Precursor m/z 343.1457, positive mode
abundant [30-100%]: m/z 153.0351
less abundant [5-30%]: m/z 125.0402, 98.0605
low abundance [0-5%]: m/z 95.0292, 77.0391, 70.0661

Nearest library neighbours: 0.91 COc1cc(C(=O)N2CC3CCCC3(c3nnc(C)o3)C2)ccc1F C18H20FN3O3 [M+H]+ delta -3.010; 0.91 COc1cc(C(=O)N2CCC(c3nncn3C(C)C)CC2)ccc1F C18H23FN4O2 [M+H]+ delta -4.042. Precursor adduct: [M+H]+. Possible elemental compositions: C19H19FN2O3 (+1.3 ppm), C17H24FO4P (-3.5 ppm), C12H24F2N4OS2 (+7.2 ppm); 64 CHNOPSFCl formulas within 10 ppm. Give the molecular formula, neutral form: C19H19FN2O3. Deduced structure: c1cc(NC(=O)c2ccc(F)c(OC)c2)ccc1CN1CCCC1=O. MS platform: Bruker timsTOF Pro 2. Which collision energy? 40 eV. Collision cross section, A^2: 189.9.
